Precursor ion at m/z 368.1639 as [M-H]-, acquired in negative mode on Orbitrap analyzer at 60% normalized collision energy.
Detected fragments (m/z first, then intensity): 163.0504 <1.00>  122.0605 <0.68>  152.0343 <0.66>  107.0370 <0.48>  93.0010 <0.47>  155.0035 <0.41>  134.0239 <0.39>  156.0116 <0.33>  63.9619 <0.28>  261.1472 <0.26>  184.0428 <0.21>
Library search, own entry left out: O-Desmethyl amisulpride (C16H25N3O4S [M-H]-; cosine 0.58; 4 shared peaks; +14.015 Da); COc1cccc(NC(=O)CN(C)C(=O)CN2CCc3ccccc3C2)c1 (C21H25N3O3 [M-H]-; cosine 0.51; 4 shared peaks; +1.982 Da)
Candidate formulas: C19H28ClNO4 (+1.3 ppm), C17H27N3O4S (-2.8 ppm), C15H21F2N7O2 (-3.5 ppm); 32 CHNOPSFCl formulas within 5 ppm
Formula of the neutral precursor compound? C17H27N3O4S
What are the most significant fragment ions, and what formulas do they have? 163.0504 C8H7N2O2-, 122.0605 C7H8NO-, 107.0370 C6H5NO-
Superclass/class: Benzoic acids and derivatives
Functional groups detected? amide, sulfone, methoxy, tertiary amine, aniline nitrogen, benzene ring, pyrrolidine
Name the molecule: amisulpride
Propose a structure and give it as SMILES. CCN1CCCC1CNC(=O)c1cc(S(=O)(=O)CC)c(N)cc1OC
